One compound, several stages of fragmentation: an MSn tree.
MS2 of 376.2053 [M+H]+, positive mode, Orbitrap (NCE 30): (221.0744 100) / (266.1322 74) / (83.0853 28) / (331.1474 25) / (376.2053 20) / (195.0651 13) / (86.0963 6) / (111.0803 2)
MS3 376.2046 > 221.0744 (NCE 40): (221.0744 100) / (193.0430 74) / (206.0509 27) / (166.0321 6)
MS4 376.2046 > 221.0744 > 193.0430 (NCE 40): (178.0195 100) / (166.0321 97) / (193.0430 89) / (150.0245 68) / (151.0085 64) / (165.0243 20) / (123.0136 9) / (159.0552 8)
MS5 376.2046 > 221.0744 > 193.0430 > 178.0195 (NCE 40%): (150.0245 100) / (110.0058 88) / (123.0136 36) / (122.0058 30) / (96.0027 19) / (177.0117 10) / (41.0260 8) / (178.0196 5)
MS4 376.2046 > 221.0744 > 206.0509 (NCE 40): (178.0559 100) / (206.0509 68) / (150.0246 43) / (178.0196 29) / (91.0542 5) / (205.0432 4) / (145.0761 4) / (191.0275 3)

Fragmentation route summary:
C20H30N3O2S+ -(C9H17NO)-> C11H13N2OS+ -(C2H4)-> C9H9N2OS+ -(CH3)-> C8H6N2OS+
C20H30N3O2S+ -(C9H17NO)-> C11H13N2OS+ -(CH3)-> C10H10N2OS+
formula	C20H29N3O2S
smiles	COc1ccc2sc(N(CCCN(C)C)C(=O)C3CCCCC3)nc2c1
